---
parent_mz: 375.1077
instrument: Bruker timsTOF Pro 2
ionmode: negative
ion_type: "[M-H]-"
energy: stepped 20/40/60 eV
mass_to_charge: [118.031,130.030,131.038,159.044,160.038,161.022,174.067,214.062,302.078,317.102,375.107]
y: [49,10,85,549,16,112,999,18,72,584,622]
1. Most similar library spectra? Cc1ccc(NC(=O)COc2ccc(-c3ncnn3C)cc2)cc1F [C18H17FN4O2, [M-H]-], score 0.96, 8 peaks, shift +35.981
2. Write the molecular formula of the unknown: C18H15F3N4O2
3. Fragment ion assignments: 317.102 C16H12F3N4-; 174.067 C9H8N3O-
4. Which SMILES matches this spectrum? Cn1ncnc1-c1ccc(OCC(=O)Nc2cccc(C(F)(F)F)c2)cc1
5. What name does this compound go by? 2-[4-(1-methyl-1H-1,2,4-triazol-5-yl)phenoxy]-N-[3-(trifluoromethyl)phenyl]acetamide
